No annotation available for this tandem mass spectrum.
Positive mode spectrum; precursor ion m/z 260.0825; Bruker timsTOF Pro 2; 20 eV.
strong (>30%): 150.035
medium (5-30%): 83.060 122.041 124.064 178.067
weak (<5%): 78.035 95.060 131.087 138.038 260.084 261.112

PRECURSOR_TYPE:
[M+H]+
Precursor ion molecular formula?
C13H11FN3O2+
m/z 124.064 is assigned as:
C6H8N2O+
Predicted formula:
C13H10FN3O2
Name:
4-[(3-cyclopropyl-1,2,4-oxadiazol-5-yl)methoxy]-3-fluorobenzonitrile
Structural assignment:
n1oc(COc2ccc(C#N)cc2F)nc1C1CC1
